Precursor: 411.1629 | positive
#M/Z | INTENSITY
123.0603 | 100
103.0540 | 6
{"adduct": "[M+H]+", "candidate_formulas": "C22H20F2N4O2 (+0.5 ppm), C15H20F2N10S (-1.2 ppm), C13H29ClF2N4O4S (-2.4 ppm), C20H25F2N2O3P (-3.6 ppm), C22H23FN4OS (-5.0 ppm); 82 CHNOPSFCl formulas within 5 ppm", "formula": "C22H20F2N4O2", "fragments": "123.0603 C8H8F+, 103.0540 C8H7+", "rdbe": "14", "class": "Pyrimidines and pyrimidine derivatives", "groups": "amide, benzene ring, pyrimidine, aryl fluoride", "smiles": "Cc1cc(CNC(=O)c2cc(C(=O)NCc3ccc(F)c(C)c3)ncn2)ccc1F", "instrument": "Orbitrap ID-X", "collision_energy": "NCE 15/20/60 merged"}
